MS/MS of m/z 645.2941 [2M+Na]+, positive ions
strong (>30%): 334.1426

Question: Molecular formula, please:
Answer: C19H21NO3
Question: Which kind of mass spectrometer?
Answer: Bruker timsTOF Pro 2
Question: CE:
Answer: 20 eV
Question: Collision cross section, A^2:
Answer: 264.1
